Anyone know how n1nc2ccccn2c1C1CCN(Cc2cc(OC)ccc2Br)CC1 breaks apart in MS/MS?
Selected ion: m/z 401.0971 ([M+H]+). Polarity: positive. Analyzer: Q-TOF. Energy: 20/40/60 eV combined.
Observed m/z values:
| m/z | rel. int. |
|---|---|
| 90.0468 | 3 |
| 91.0542 | 6 |
| 120.0567 | 13 |
| 168.9652 | 16 |
| 198.9758 | 85 |
| 280.0335 | 10 |
| 401.0981 | 100 |
Ion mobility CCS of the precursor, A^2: 184.7
